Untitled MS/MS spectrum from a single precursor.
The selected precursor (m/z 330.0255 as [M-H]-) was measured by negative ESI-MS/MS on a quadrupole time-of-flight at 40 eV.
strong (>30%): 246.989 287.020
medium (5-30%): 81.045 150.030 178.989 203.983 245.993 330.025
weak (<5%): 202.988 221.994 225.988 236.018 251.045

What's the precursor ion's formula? C13H8ClF3N3O2-. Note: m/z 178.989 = C7H3ClF3-. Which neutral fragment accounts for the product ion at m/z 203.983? C5H6N2O2. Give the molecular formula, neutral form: C13H9ClF3N3O2. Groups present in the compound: amide; benzene ring; pyrimidine; trifluoromethyl; aryl chloride. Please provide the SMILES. Cc1cc(NC(=O)c2cc(Cl)cc(C(F)(F)F)c2)nc(=O)[nH]1.
